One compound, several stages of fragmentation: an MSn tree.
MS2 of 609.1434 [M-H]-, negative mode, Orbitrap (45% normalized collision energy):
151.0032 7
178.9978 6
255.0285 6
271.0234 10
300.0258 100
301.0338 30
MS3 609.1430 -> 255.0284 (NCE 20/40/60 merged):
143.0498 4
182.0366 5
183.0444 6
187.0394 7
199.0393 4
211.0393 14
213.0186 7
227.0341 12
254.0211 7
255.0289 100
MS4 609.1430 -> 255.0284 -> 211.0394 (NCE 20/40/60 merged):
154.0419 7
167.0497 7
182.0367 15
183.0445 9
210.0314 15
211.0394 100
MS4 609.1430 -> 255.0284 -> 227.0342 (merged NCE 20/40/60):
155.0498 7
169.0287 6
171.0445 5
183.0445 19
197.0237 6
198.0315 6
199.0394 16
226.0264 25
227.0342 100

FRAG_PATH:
C27H29O16- -(C13H22O11)-> C14H7O5- -(CO2)-> C13H7O3-
C27H29O16- -(C13H22O11)-> C14H7O5- -(CO)-> C13H7O4-
1. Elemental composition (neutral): C27H30O16
2. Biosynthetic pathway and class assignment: Shikimates and Phenylpropanoids; Flavonoids
3. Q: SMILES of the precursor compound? CC1OC(OCC2OC(Oc3c(-c4ccc(O)c(O)c4)oc4cc(O)cc(O)c4c3=O)C(O)C(O)C2O)C(O)C(O)C1O
4. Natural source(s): Hypericum perforatum, Styphnolobium japonicum, Vitis vinifera and others
